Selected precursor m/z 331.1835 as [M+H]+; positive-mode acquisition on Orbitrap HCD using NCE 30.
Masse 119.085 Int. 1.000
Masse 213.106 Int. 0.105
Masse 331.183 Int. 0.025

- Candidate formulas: C9H24F2N8OS (+0.1 ppm), C17H28FO3P (+0.6 ppm), C19H26N2OS (-1.1 ppm), C20H27O2P (+4.1 ppm); 18 CHNOPSFCl formulas within 5 ppm
- Write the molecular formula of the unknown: C19H26N2OS
- Main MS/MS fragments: 213.106 C10H17N2OS+, 119.085 C9H11+
- What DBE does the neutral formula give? 8
- Structure, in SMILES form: CCCCCc1c(C)[nH]c(SCc2cc(C)ccc2C)nc1=O
